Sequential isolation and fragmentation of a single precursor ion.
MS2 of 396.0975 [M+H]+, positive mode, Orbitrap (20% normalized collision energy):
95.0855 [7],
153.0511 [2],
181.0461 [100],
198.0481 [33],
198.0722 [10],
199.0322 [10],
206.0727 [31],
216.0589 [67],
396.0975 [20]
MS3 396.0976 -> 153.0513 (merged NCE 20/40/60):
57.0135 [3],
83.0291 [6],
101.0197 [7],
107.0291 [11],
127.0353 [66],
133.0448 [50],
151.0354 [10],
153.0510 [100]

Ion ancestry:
C20H18ClF3NO2+ -(C11H11ClFNO2)-> C9H7F2+
- Give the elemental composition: C20H17ClF3NO2
- Inferred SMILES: O=C(NC1CCOC1c1ccc(Cl)c(F)c1)C1CC1c1c(F)cccc1F
